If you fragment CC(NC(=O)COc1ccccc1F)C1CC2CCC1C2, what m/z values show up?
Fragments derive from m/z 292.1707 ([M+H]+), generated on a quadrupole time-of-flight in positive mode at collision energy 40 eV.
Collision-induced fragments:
strong (>30%): 81.070 [C6H9+] 97.045 [C6H6F+] 125.040 [C7H6FO+]
medium (5-30%): 77.039 [C6H5+] 79.055 95.030 [C6H4F+] 123.117 [C9H15+]
weak (<5%): 170.062 [C8H9FNO2+]
CCS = 170.2
